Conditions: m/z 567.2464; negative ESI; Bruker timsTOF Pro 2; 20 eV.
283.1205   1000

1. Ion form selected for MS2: [2M-H]-
2. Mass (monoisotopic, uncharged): 284.1273
3. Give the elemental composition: C15H16N4O2
4. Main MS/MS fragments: 283.1205 C15H15N4O2-
